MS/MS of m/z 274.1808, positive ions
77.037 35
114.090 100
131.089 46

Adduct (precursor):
[M+H]+
Formula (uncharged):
C17H23NO2
Substructure-indicative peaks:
77.037 = phenyl
Compute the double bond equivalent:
7
SMILES:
CC1(C)CC1C(=O)NC1(c2ccccc2)CCOCC1
MS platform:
Bruker timsTOF Pro 2
Which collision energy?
20 eV
CCS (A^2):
236.7
